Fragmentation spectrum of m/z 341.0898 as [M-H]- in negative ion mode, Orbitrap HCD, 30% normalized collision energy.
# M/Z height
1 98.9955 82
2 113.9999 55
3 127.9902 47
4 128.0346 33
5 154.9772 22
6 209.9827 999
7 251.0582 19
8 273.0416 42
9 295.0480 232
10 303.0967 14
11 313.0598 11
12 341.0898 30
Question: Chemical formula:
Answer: C15H19ClN2O5
Question: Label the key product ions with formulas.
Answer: 295.0480 C13H12ClN2O4-, 209.9827 C8H3ClN2O3-, 127.9902 C5H3ClNO-
Question: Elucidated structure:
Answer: c1(OC2CCOCC2)ncc(C(=O)NCC(=O)OCC)cc1Cl
